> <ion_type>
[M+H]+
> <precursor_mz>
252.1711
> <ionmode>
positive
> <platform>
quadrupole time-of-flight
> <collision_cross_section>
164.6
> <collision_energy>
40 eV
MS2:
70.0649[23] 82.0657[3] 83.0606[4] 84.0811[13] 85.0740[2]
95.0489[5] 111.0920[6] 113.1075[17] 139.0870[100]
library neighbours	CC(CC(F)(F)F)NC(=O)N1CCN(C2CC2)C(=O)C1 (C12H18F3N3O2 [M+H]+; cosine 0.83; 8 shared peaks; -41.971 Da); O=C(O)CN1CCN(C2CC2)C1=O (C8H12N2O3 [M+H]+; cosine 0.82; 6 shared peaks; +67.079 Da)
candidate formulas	C13H21N3O2 (+1.8 ppm), C10H22FN3O3 (-2.8 ppm), C11H26NO3P (-4.8 ppm), C8H22ClN7 (+5.2 ppm), C12H26ClNO2 (-5.5 ppm)
formula	C13H21N3O2
groups	amide, lactam, primary amine, piperazine
name	4-[2-(1-aminocyclobutyl)acetyl]-1-cyclopropylpiperazin-2-one
smiles	NC1(CC(=O)N2CCN(C3CC3)C(=O)C2)CCC1
